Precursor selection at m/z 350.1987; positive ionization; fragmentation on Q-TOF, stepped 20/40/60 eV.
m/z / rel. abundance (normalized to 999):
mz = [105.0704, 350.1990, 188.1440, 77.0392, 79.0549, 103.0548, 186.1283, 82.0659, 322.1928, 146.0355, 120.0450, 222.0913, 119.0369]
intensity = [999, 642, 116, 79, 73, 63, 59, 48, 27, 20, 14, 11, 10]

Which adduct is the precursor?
[M+H]+
Mass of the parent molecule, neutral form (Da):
349.1903
Elemental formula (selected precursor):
C20H24N5O+
What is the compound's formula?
C20H23N5O
Calc. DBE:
12
Moieties:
amide, tertiary amine, benzene ring, piperidine
Putative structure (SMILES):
Cc1cccc(CN2CCC(NC(=O)c3cccc4nn[nH]c34)CC2)c1
